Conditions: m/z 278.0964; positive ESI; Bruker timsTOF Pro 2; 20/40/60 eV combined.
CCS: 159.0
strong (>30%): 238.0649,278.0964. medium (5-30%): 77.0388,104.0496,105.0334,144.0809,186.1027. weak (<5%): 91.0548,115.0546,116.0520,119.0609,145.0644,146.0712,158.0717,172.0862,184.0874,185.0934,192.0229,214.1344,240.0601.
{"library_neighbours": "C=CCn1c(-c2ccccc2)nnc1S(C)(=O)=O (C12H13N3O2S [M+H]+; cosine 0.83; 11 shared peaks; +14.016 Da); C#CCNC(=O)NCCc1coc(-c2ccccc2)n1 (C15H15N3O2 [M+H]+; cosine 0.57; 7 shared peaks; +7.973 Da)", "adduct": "[M+H]+", "neutral_mass": "277.0885", "formula": "C13H15N3O2S", "fragments": "238.0649 C10H12N3O2S+, 186.1027 C11H12N3+, 77.0388 C6H5+", "smiles": "C=CCn1c(-c2ccccc2)nnc1S(=O)(=O)CC"}
